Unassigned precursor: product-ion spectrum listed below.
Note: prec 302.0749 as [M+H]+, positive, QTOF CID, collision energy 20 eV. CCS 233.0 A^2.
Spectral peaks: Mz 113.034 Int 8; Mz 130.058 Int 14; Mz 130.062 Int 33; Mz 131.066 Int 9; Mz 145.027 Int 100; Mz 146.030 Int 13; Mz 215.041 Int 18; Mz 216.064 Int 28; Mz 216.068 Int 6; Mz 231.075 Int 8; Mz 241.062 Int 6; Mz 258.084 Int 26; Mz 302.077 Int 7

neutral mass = 301.0674
precursor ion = C12H11F3N3O3+
formula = C12H10F3N3O3
groups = amide; benzene ring; aryl fluoride
smiles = CC(NC(=O)Cc1cc(F)c(F)cc1F)c1noc(O)n1
